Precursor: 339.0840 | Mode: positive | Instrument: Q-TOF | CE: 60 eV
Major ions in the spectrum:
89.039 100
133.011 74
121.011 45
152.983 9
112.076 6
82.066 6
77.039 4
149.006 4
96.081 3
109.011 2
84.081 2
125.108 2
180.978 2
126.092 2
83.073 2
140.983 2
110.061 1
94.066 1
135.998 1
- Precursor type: [M+H]+
- Candidate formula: C15H18N2O3S2
- SMILES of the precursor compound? CN1CCC(CNS(=O)(=O)c2cc3ccccc3s2)CC1=O
